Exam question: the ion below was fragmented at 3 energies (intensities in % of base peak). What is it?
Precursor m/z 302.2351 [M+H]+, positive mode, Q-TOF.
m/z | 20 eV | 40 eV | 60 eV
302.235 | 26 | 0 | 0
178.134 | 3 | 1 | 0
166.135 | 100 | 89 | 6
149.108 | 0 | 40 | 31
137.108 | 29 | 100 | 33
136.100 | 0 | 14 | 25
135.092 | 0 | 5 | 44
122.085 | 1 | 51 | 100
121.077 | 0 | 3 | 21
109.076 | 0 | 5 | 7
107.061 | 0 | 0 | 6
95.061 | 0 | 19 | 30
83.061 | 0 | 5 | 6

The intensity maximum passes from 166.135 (C9H16N3+) at low energy to 122.085 (C7H10N2+) at high energy.
- Fragment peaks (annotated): 166.135 C9H16N3+; 149.108 C9H13N2+; 137.108 C8H13N2+; 136.100 C8H12N2+; 135.092 C8H11N2+; 122.085 C7H10N2+; 121.077 C7H9N2+; 95.061 C5H7N2+
- Best-fit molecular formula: C17H27N5
- What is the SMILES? Cc1cn2c(n1)C(CNCc1c[nH]nc1C(C)(C)C)CCC2
